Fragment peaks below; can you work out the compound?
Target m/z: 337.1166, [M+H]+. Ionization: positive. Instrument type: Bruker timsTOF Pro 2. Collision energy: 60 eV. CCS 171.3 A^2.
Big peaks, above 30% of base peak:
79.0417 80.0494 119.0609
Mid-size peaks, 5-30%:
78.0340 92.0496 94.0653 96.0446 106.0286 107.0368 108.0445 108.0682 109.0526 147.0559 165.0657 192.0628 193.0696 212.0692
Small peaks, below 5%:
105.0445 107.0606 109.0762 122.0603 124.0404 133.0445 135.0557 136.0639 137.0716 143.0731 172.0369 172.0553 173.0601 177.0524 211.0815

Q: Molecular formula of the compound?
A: C17H15F3N2O2
Q: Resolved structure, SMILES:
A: O=C(c1ccncc1)N1CC(O)CC1c1cccc(C(F)(F)F)c1
